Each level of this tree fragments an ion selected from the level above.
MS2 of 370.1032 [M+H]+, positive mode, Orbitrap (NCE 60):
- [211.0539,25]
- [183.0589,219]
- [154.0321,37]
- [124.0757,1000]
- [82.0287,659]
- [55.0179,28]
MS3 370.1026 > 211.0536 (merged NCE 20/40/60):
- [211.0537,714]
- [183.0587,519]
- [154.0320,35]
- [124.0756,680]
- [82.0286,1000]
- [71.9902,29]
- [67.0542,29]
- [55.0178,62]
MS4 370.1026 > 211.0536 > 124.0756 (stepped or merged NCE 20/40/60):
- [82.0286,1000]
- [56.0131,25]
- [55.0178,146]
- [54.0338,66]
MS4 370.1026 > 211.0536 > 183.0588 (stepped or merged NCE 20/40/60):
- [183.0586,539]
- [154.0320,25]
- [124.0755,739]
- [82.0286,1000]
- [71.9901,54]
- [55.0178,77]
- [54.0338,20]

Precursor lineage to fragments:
C16H18F2N3O3S+ -(C7H7F2NO)-> C9H11N2O2S+ -(C2HNOS)-> C7H10NO+
C16H18F2N3O3S+ -(C7H7F2NO)-> C9H11N2O2S+ -(CO)-> C8H11N2OS+
formula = C16H17F2N3O3S
smiles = c1cc(NC(=O)CSc2nc(CCC)cc(=O)[nH]2)ccc1OC(F)F
name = MMP-9-IN-1
